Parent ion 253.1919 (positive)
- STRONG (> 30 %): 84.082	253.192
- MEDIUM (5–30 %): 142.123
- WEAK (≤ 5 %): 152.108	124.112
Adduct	[M+H]+
Formula	C14H24N2O2
Precursor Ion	C14H25N2O2+
Fragments	142.123 C8H16NO+, 84.082 C5H10N+
Groups	amide, alcohol, secondary amine, piperidine
Smiles	C1CC2CN(C(=O)C3CCCCN3)CC(C1)C2O
Instrument	Bruker timsTOF Pro 2
Collision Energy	20/40/60 eV combined
